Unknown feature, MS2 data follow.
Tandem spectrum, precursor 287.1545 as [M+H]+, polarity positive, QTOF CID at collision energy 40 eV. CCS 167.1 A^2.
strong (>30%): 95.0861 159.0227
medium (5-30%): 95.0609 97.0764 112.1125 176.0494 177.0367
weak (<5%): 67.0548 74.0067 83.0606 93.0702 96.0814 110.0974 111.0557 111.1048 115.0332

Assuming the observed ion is [M+H]+, M is 287.1545 - 1.0073 = 286.1472 Da.
Within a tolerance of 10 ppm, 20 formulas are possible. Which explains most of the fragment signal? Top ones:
C20H18N2 +0.8 ppm, 93%
C10H16F2N8 +2.2 ppm, 95%
C12H22N4O2S +3.1 ppm, 96%
Coverage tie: C12H22N4O2S and C10H16F2N8. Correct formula C12H22N4O2S, mass error +3.1 ppm, RDBE 4.
Consistent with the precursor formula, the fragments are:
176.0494 C5H10N3O2S+, loss of C7H13N
159.0227 C5H7N2O2S+, loss of C7H16N2
112.1125 C7H14N+, loss of C5H9N3O2S
97.0764 C5H9N2+, loss of C7H14N2O2S
95.0861 C7H11+, loss of C5H12N4O2S
95.0609 C5H7N2+, loss of C7H16N2O2S
67.0548 C5H7+, loss of C7H16N4O2S
With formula C12H22N4O2S, the structure that explains the spectrum is c1(C)nc(S(=O)(=O)NC2CCCCC2CN)cn1C.
